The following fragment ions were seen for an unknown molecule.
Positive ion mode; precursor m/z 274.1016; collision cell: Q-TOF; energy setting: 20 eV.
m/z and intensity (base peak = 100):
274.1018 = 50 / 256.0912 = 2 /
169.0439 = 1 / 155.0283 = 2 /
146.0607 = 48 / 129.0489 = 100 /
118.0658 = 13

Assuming [M+H]+, subtracting the adduct gives 274.1016 - 1.0073 = 273.0943 Da for the neutral.
Neutral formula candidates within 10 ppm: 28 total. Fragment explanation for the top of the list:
C14H15N3OS +2.7 ppm, 100%
C11H13F2N3O3 +6.7 ppm, 100%
C16H16ClNO +8.4 ppm, 100%
Fragment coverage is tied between C14H15N3OS and C11H13F2N3O3; the assignment is C14H15N3OS (+2.7 ppm, RDBE 9).
Main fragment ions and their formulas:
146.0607 C9H8NO+, loss of C5H8N2S
129.0489 C5H9N2S+, loss of C9H7NO
118.0658 C8H8N+, loss of C6H8N2OS
Q: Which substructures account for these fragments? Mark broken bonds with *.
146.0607 *C(=O)C1CC1c1cccnc1
129.0489 *Nc1nc(CC)cs1
118.0658 *C1CC1c1cccnc1
Our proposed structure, CCc1csc(NC(=O)C2CC2c2cccnc2)n1, matches the formula C14H15N3OS.
